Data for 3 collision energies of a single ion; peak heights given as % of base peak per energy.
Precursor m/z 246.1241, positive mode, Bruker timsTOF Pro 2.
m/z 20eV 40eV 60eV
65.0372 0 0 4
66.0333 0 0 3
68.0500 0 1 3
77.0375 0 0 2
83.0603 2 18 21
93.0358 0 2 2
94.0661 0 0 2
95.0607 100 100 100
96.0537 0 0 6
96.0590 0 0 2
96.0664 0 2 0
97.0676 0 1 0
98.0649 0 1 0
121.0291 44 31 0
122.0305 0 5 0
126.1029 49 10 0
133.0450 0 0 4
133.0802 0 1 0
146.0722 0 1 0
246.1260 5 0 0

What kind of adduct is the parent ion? [M+H]+. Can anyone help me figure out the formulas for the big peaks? 126.1029 C6H12N3+, 121.0291 C7H5O2+, 95.0607 C5H7N2+, 83.0603 C4H7N2+. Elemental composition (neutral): C13H15N3O2. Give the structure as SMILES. CN(Cc1cnn(C)c1)C(=O)c1ccccc1O.
